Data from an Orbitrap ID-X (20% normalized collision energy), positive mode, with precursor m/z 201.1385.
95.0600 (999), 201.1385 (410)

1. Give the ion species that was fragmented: [M+H]+
2. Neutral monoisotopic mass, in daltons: 200.1313
3. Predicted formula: C13H16N2
4. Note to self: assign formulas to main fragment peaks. 95.0600 C5H7N2+
5. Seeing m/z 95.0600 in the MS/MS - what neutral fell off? C8H10
6. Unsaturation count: 7
7. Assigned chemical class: Xylenes
8. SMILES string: c1ccc(C)c(C)c1C(C)c1cnc[nH]1
